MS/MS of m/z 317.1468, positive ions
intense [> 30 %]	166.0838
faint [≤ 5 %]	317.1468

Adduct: [M+H]+
Neutral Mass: 316.1399
Candidate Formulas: C15H19F3N2O2 (-1.1 ppm), C13H24N4OS2 (+1.2 ppm), C8H16F4N8O (+3.8 ppm), C10H22F2N4O3S (+4.6 ppm); 22 CHNOPSFCl formulas within 5 ppm
Formula: C15H19F3N2O2
Fragments: 166.0838 C7H11F3N+
Smiles: COc1ccccc1NC(=O)CN1CCC(C(F)(F)F)CC1
Instrument: Orbitrap ID-X
Collision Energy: NCE 30%
